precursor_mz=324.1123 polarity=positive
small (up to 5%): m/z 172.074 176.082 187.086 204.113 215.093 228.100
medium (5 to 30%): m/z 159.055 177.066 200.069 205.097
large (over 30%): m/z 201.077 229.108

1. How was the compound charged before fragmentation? [M+H]+
2. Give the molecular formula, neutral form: C13H17N5O3S
3. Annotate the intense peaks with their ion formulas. 229.108 C12H13N4O+, 201.077 C10H9N4O+, 200.069 C10H8N4O+
4. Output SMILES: C(C)Oc1ccc2nc(NC(N)=NS(C)(=O)=O)nc(C)c2c1
5. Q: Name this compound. N-{amino[(6-ethoxy-4-methyl-2-quinazolinyl)amino]methylene}methanesulfonamide
6. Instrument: Orbitrap ID-X
7. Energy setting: NCE 60
